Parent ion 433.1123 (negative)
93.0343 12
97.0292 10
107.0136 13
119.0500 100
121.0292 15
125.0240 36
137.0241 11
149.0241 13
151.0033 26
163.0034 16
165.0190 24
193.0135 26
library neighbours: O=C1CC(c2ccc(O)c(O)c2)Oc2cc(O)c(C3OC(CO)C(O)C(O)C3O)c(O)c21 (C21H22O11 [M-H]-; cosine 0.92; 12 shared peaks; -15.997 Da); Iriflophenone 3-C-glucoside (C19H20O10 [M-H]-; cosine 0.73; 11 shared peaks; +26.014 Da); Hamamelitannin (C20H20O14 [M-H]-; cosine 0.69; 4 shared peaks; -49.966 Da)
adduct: [M-H]-
formula: C21H22O10
precursor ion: C21H21O10-
fragments: 193.0135 C9H5O5-, 165.0190 C8H5O4-, 151.0033 C7H3O4-, 125.0240 C6H5O3-, 119.0500 C8H7O-
groups: ketone, phenol, alcohol, benzene ring
smiles: O=C1CC(c2ccc(O)cc2)Oc2cc(O)c(C3OC(CO)C(O)C(O)C3O)c(O)c21
name: Naringenin-6-C-glucoside
instrument: Orbitrap ID-X
collision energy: 60% (normalized)
